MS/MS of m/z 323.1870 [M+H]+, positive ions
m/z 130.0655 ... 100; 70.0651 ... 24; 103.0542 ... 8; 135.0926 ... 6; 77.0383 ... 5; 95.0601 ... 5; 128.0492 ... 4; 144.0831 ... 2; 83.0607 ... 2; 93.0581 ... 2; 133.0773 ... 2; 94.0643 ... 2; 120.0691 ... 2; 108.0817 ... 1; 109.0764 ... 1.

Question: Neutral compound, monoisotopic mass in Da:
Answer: 322.1794
Question: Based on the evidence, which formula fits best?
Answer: C19H22N4O
Question: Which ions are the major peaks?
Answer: 135.0926 C8H11N2+, 130.0655 C9H8N+, 70.0651 C4H8N+
Question: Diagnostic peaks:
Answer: 130.0655 = indolylmethyl (quinolinium), 77.0383 = phenyl, 70.0651 = pyrrolinium (proline/pyrrolidine immonium)
Question: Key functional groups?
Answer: amide; benzene ring; indole; pyrrolidine; pyrazole
Question: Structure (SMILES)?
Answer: Cn1cc(C2CCCN2C(=O)CCc2c[nH]c3ccccc23)cn1
Question: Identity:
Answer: 3-(1H-indol-3-yl)-1-[2-(1-methyl-1H-pyrazol-4-yl)pyrrolidin-1-yl]propan-1-one
Question: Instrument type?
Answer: Bruker timsTOF Pro 2
Question: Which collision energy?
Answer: 60 eV
Question: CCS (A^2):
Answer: 167.3
